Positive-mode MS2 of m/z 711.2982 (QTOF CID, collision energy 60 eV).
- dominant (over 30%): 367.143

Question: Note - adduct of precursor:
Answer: [2M+Na]+
Question: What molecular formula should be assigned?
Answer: C19H21FN2O3
Question: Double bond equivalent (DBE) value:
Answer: 10
